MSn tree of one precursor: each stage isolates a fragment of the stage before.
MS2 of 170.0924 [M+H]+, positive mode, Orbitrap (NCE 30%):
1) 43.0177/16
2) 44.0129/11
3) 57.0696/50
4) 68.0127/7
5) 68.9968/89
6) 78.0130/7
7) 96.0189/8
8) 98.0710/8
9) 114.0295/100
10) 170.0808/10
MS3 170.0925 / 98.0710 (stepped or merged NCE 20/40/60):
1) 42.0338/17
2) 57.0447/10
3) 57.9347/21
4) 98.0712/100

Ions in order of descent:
C7H12N3O2+, minus C3H4O2 gives C4H8N3+
Formula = C7H11N3O2
Smiles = CC(C)(C)n1cc(C(=O)O)nn1
